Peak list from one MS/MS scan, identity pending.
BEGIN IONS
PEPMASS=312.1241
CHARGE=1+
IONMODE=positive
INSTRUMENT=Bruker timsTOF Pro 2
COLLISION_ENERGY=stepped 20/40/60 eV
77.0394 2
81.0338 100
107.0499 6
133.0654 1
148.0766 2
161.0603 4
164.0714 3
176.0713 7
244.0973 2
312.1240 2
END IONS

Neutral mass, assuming [M+H]+: 312.1241 - 1.0073 = 311.1168 Da.
Candidates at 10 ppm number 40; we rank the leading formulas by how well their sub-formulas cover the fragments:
C18H17NO4 +3.4 ppm, 100%
C8H15F2N7O4 +4.7 ppm, 100%
C13H18ClN5O2 +6.2 ppm, 100%
C12H18N5O3P +6.7 ppm, 100%
Equal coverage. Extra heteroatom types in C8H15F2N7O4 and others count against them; C18H17NO4 stands (+3.4 ppm, RDBE 11).
Going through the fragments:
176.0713 C10H10NO2+, loss of C8H8O2
161.0603 C10H9O2+, loss of C8H9NO2
107.0499 C7H7O+, loss of C11H11NO3
81.0338 C5H5O+, loss of C13H13NO3
Substructures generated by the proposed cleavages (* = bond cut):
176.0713 *N(Cc1ccco1)Cc1ccco1
107.0499 *COc1ccccc1
The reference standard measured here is N,N-bis[(furan-2-yl)methyl]-2-phenoxyacetamide, C18H17NO4, O=C(COc1ccccc1)N(Cc1ccco1)Cc1ccco1.
